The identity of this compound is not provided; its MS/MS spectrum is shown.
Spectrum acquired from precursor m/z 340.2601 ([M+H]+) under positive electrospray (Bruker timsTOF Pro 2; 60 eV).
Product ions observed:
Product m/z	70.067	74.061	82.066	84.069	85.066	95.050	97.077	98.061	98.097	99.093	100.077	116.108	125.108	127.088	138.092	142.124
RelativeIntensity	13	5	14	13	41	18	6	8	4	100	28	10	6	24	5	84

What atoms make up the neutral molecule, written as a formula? C18H33N3O3. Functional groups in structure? amide, alcohol, tertiary amine, piperazine, morpholine. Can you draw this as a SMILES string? CC(C)N1CCOC(CN2CCN(C(=O)C3(O)CCCC3)CC2)C1. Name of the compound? 1-(4-{[4-(propan-2-yl)morpholin-2-yl]methyl}piperazine-1-carbonyl)cyclopentan-1-ol.
